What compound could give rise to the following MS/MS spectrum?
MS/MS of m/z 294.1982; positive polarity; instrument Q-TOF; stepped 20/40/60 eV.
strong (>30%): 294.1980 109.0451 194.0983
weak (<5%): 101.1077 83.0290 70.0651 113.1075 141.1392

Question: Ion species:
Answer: [M+H]+
Question: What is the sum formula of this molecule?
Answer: C16H24FN3O
Question: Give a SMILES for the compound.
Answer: CN1CCN(CCCNC(=O)Cc2cccc(F)c2)CC1
Question: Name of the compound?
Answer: 2-(3-fluorophenyl)-N-[3-(4-methylpiperazin-1-yl)propyl]acetamide
